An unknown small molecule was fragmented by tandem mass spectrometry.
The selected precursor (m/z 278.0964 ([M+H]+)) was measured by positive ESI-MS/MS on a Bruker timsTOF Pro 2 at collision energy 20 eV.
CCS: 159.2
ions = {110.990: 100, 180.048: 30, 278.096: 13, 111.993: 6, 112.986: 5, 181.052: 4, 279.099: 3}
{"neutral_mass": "277.0885", "precursor_ion": "C13H16N3O2S+", "fragments": "180.048 C9H10NOS+, 110.990 C5H3OS+", "formula": "C13H15N3O2S", "rdbe": "8", "groups": "amide; pyrrolidine; thiophene", "smiles": "CCc1nc(C2CCCN2C(=O)c2ccsc2)no1"}
